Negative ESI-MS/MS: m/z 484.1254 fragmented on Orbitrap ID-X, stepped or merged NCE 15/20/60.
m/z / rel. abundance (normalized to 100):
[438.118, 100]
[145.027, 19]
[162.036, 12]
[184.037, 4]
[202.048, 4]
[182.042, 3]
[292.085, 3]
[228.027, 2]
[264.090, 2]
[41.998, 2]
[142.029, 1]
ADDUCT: [M+HCOO]-
FORMULA: C21H21ClF3N3O2
SMILES: O=C(CNC(=O)c1cccc(C(F)(F)F)c1)NC1CCN(Cc2ccc(Cl)cc2)C1
NAME: CCR2 antagonist 4
